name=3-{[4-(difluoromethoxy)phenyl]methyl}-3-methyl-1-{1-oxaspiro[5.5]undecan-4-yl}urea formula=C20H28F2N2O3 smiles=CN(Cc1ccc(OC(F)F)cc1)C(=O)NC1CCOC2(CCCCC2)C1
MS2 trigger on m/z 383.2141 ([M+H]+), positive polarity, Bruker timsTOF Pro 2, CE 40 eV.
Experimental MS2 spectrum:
(231.0949,4%)
(157.0464,100%)
(135.1173,6%)
(109.1017,3%)
(107.0860,4%)
(107.0496,15%)
(93.0704,6%)
(87.0560,3%)
(81.0707,2%)
(79.0546,3%)
